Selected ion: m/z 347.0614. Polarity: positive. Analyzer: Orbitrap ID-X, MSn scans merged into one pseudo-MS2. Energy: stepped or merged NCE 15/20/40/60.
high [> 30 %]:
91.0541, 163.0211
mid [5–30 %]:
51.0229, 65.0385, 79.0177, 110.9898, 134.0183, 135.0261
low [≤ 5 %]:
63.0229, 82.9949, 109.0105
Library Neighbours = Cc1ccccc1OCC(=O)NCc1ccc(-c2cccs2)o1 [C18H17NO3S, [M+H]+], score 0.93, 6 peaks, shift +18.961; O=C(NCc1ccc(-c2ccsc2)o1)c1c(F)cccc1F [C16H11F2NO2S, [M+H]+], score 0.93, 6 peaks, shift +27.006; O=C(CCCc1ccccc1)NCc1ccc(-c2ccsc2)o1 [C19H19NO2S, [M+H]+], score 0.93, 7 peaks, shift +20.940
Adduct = [M+H]+
Candidate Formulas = C17H15ClN2O2S (-0.4 ppm), C10H15ClN8S2 (-2.4 ppm), C10H18Cl2FN4O2P (+3.7 ppm), C11H10F3N6O2P (-4.0 ppm); 61 CHNOPSFCl formulas within 5 ppm
Formula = C17H15ClN2O2S
Groups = urea; benzene ring; furan; thiophene; aryl chloride
Smiles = c1(CNC(=O)NCc2ccc(Cl)cc2)ccc(-c2ccsc2)o1
